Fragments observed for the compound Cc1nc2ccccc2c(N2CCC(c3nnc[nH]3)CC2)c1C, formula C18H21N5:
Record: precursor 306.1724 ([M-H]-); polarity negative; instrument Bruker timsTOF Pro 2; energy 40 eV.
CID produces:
MZ	relative abundance	Ion
107.050	0.13	C5H5N3-
120.057	0.03	C6H6N3-
122.072	0.26	C6H8N3-
171.093	1.00	C11H11N2-
306.174	0.06	C18H20N5-
Collision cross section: 179.6
